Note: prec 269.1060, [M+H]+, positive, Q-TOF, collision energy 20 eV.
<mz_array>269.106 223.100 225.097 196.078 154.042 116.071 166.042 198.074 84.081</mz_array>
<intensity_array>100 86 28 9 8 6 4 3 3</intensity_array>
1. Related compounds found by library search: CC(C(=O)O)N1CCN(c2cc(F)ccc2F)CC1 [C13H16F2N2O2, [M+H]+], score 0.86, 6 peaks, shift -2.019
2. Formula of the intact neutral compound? C13H17ClN2O2
3. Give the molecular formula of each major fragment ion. 223.100 C12H16ClN2+; 166.042 C9H9ClN+; 154.042 C8H9ClN+; 116.071 C5H10NO2+
4. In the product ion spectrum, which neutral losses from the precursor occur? CH2O2 (formic acid (or H2O + CO)) to 223.100
5. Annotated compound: 2-[4-(4-chlorophenyl)piperazin-1-yl]propanoic acid
6. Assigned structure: N1(c2ccc(Cl)cc2)CCN(C(C)C(=O)O)CC1
